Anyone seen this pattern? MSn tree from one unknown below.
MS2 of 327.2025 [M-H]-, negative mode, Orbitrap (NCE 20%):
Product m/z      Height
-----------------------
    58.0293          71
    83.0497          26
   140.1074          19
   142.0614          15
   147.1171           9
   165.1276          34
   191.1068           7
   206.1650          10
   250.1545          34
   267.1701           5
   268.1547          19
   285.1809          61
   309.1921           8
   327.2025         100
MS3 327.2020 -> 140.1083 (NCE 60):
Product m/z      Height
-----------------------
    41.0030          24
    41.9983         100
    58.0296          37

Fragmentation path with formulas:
C15H27N4O4- -(C7H13N3O3)-> C8H14NO-
FORMULA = C15H28N4O4
CLASS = Organic acids and derivatives > Carboxylic acids and derivatives > Amino acids, peptides, and analogues
SMILES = CCC(CC)C(NC(C)=O)C1C(N=C(N)N)CC(C(=O)O)C1O
NAME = Peramivir
